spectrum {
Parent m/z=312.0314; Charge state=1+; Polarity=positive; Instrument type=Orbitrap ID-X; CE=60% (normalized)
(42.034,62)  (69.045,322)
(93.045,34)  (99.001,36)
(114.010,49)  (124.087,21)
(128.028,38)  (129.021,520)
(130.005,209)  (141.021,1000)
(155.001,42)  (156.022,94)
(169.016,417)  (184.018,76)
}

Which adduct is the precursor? [M+H]+. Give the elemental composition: C11H10ClN5O2S. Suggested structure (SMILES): Cc1n[nH]c(SCC(=O)Nc2ccc(Cl)cn2)nc1=O.
